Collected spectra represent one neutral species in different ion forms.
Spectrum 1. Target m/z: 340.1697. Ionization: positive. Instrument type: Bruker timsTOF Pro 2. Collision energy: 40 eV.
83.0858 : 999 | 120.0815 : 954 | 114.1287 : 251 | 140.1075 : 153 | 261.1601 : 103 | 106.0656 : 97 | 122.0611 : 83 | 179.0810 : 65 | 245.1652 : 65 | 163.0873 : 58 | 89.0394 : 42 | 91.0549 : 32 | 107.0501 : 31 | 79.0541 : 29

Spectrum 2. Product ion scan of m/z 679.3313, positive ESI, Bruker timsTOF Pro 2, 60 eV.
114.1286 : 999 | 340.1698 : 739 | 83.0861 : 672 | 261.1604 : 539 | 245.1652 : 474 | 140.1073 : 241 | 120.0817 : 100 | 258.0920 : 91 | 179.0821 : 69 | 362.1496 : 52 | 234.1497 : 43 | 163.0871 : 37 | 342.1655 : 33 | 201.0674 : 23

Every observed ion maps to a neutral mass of 339.1624 from 340.1697 as [M+H]+; 339.1620 from 679.3313 as [2M+H]+.
Q: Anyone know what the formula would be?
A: C16H25N3O3S
Q: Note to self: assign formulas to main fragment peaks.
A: from the [2M+H]+ precursor, 245.1652 C15H21N2O+; 140.1073 C8H14NO+; 120.0817 C8H10N+; 114.1286 C7H16N+; 83.0861 C6H11+
Q: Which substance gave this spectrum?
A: 3-(cyclopentylmethyl)-3-methyl-1-{[4-(methylsulfamoyl)phenyl]methyl}urea
Q: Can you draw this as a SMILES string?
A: CNS(=O)(=O)c1ccc(CNC(=O)N(C)CC2CCCC2)cc1
